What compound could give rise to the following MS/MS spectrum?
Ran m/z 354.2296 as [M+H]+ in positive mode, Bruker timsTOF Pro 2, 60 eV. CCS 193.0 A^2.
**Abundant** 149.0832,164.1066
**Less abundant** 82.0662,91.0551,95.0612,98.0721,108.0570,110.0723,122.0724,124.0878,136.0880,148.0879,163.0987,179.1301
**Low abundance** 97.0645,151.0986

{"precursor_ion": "C20H28N5O+", "formula": "C20H27N5O", "groups": "amide; tertiary amine; aniline nitrogen; benzene ring; piperazine; pyrazole", "smiles": "Cc1cc(N2CCN(CC(=O)N(Cc3ccccc3)C3CC3)CC2)n[nH]1"}
